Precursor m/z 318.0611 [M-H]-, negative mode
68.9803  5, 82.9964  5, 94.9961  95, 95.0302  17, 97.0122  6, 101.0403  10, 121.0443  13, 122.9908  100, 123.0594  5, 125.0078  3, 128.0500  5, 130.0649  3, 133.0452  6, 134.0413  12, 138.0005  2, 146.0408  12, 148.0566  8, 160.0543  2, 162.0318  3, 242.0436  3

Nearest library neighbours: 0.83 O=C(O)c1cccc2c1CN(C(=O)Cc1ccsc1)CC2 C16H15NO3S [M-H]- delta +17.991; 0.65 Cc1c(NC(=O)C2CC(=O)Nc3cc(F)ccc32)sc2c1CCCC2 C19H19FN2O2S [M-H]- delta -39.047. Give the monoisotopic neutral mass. 319.0678. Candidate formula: C16H14FNO3S. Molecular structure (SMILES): O=C(O)c1ccc(F)c2c1CN(C(=O)Cc1ccsc1)CC2. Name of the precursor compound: 5-fluoro-2-[2-(thiophen-3-yl)acetyl]-1,2,3,4-tetrahydroisoquinoline-8-carboxylic acid. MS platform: Bruker timsTOF Pro 2. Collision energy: 60 eV. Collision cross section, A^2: 169.8.
